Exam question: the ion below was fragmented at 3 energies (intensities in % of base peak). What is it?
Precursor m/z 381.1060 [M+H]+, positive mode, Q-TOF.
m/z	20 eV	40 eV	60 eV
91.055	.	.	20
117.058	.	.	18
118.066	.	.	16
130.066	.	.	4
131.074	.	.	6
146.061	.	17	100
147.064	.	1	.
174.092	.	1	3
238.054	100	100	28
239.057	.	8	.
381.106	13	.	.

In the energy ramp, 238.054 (C11H12NO3S+) starts as the base peak and 146.061 (C9H8NO+) ends as it.
What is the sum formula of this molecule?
C16H20N4O3S2
What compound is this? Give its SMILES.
Cc1cc(N2CCCS2(=O)=O)ccc1C(=O)Nc1nnc(C(C)C)s1
